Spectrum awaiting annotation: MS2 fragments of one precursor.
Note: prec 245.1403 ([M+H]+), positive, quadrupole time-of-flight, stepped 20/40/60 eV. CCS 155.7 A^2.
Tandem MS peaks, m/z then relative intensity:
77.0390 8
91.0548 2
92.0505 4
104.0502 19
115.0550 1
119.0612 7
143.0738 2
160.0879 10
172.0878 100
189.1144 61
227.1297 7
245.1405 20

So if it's [M+H]+, the molecule itself is 245.1403 - 1.0073 = 244.1330 Da.
Formula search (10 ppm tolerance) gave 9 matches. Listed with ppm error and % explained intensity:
C10H17FN4O2 -2.2 ppm, 7%
C13H16N4O +2.5 ppm, 100%
C11H21N2O2P -4.3 ppm, 7%
C8H16F4N4 +7.8 ppm, 45%
C8H16F4N4 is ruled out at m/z 189.1144, a fragment that C13H16N4O explains as C10H13N4+.
Formula C13H16N4O matches the most product ion signal (+2.5 ppm, 8 rings plus double bonds).
Reading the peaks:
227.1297 C13H15N4+, loss of water (H2O)
189.1144 C10H13N4+, loss of C3H4O
172.0878 C10H10N3+, loss of C3H7NO
160.0879 C9H10N3+, loss of C4H7NO
77.0390 C6H5+, loss of C7H12N4O; phenyl
Structural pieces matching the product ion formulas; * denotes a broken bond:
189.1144 *NCCc1nc(-c2ccccc2)n[nH]1
172.0878 *CCc1nc(-c2ccccc2)n[nH]1
160.0879 *Cc1nc(-c2ccccc2)n[nH]1
77.0390 *c1ccccc1
Pretty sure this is CCC(=O)NCCc1nc(-c2ccccc2)n[nH]1 - formula checks out as C13H16N4O.
